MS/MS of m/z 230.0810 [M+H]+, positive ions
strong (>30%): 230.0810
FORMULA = C13H11NO3
INSTRUMENT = Orbitrap ID-X
COLLISION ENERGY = NCE 15
